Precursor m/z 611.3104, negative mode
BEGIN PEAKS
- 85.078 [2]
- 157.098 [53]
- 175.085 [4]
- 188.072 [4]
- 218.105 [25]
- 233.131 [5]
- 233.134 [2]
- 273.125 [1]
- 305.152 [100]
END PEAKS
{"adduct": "[2M-H]-", "formula": "C16H22N2O4", "rdbe": "7", "smiles": "COc1ccc(CC(=O)N2CCN(CCC(=O)O)CC2)cc1", "instrument": "Bruker timsTOF Pro 2", "collision_energy": "stepped 20/40/60 eV", "ccs": "237.2"}
